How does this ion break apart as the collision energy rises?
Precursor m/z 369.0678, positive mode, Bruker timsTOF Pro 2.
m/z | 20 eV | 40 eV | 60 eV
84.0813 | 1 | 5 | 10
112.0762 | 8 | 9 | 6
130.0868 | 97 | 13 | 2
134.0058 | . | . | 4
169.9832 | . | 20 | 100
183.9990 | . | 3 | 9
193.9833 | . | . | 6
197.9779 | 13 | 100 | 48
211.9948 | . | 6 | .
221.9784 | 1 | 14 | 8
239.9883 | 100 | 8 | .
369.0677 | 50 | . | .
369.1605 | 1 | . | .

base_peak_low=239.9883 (C10H7ClNO2S+); base_peak_high=169.9832 (C7H5ClNS+)
Adduct: [M+H]+
Fragments: 239.9883 C10H7ClNO2S+, 221.9784 C10H5ClNOS+, 197.9779 C8H5ClNOS+, 169.9832 C7H5ClNS+, 130.0868 C6H12NO2+
Formula: C16H17ClN2O4S
Smiles: N1(C(=O)CC2Sc3ccc(Cl)cc3NC2=O)CCCC(C(=O)O)C1
Name: 1-[2-(6-chloro-3-oxo-3,4-dihydro-2H-1,4-benzothiazin-2-yl)acetyl]piperidine-3-carboxylic acid
